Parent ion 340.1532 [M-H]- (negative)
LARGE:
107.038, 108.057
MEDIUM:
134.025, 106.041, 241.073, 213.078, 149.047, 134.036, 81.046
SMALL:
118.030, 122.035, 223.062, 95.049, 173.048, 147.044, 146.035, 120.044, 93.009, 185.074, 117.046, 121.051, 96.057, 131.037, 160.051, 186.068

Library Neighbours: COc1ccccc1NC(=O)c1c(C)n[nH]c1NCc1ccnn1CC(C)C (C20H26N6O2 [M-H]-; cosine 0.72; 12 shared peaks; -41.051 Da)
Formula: C16H19N7O2
Smiles: COc1ccccc1NC(=O)c1c(C)n[nH]c1NCc1cnnn1C
Instrument: Bruker timsTOF Pro 2
Collision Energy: 60 eV
Ccs: 179.4
